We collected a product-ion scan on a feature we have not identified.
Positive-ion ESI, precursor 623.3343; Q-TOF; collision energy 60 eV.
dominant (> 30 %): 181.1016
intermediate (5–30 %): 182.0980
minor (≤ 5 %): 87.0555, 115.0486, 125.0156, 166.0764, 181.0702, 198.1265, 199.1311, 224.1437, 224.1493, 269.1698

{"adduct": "[2M+H]+", "neutral_mass": "311.1634", "precursor_ion": "C36H43N6O4+", "formula": "C18H21N3O2", "smiles": "Cc1cccc(-c2cccc(CNC(=O)C(C)NC(N)=O)c2)c1", "name": "2-(carbamoylamino)-N-({3'-methyl-[1,1'-biphenyl]-3-yl}methyl)propanamide"}
